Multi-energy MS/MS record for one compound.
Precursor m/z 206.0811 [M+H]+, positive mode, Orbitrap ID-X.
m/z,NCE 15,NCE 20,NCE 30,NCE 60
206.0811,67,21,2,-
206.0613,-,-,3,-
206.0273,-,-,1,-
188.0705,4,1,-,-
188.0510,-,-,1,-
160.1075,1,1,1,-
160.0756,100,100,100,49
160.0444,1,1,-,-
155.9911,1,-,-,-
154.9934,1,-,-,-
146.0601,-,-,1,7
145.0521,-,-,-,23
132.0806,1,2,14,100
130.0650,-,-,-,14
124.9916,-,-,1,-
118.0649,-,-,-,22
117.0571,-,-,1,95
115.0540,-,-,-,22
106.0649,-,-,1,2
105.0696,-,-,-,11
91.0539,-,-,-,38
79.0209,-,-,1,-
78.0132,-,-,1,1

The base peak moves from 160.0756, C10H10NO+, at the lowest energy to 132.0806, C9H10N+, at the highest.
1. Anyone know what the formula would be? C11H11NO3
2. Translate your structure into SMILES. CN1C(=O)CC(C(=O)O)c2ccccc21
